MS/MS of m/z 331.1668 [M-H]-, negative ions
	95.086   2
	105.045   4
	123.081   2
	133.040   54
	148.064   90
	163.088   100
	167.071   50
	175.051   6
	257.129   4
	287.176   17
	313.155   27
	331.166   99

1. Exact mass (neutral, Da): 332.1736
2. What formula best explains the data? C18H24N2O4
3. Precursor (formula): C18H23N2O4-
4. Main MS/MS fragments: 313.155 C18H21N2O3-; 287.176 C17H23N2O2-; 257.129 C15H17N2O2-; 175.051 C9H7N2O2-; 167.071 C9H11O3-; 163.088 C9H11N2O-; 148.064 C8H8N2O-
5. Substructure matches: carboxylic acid; amide; benzene ring
6. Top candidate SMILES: CC(=O)N(C)c1ccc(NC(=O)CC2(C(=O)O)CCCCC2)cc1
7. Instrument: Bruker timsTOF Pro 2
8. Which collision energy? 20/40/60 eV combined
9. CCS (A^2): 188.0
